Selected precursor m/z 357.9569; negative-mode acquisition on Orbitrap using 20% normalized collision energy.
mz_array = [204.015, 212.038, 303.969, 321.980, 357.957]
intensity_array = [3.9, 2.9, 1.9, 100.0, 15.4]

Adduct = [M+Cl]-
Formula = C11H14ClNO2S3
Neutral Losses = ClH (hydrogen chloride) to 321.980
Smiles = O=C(NCC1(O)CSCCSC1)c1ccc(Cl)s1
